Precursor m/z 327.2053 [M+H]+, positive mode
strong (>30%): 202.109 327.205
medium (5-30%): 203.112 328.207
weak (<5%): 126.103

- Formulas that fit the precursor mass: C17H30ClF3 (-2.4 ppm), C16H22N8 (+3.9 ppm), C20H26N2O2 (-4.3 ppm), C15H32ClFN2S (+6.6 ppm); 25 CHNOPSFCl formulas within 10 ppm
- What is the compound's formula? C16H22N8
- Label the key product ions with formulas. 202.109 C10H12N5+; 126.103 C6H12N3+
- Going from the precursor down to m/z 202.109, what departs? C6H11N3
- What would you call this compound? 3-(1-{1-methyl-1H-pyrazolo[3,4-d]pyrimidin-4-yl}pyrrolidin-2-yl)-4-(2-methylpropyl)-4H-1,2,4-triazole
- Propose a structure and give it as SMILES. CC(C)Cn1cnnc1C1CCCN1c1ncnc2c1cnn2C
- MS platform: Bruker timsTOF Pro 2
- Which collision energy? 20 eV
- Collision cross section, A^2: 178.4
